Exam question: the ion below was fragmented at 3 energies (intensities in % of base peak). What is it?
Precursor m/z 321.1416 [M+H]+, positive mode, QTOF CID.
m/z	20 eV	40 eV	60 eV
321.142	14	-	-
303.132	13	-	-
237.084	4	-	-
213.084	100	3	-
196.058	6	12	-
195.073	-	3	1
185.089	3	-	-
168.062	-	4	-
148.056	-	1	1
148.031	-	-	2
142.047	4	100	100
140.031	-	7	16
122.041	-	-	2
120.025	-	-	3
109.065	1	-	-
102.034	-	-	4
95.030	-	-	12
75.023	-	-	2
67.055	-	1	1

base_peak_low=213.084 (C10H11F2N2O+); base_peak_high=142.047 (C7H6F2N+)
Fragmentation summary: 303.132 C17H17F2N2O+; 213.084 C10H11F2N2O+; 196.058 C10H8F2NO+; 142.047 C7H6F2N+; 140.031 C7H4F2N+; 95.030 C6H4F+. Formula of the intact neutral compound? C17H18F2N2O2. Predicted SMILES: O=C(CC1C=CCC1)NC1CCN(c2c(F)cccc2F)C1=O.
